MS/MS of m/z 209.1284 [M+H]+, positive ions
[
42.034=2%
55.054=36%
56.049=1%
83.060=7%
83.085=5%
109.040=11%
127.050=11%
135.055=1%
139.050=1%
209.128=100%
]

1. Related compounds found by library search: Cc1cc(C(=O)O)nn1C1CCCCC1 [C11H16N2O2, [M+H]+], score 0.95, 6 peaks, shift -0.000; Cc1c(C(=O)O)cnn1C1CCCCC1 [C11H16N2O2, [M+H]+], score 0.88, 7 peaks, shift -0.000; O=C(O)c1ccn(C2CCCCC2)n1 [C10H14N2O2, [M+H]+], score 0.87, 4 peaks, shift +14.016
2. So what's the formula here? C11H16N2O2
3. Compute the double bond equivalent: 5
4. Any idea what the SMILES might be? Cn1cc(C(=O)O)c(C2CCCCC2)n1
5. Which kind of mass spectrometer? Orbitrap ID-X, MSn scans merged into one pseudo-MS2
6. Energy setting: merged NCE 20/40/45/60
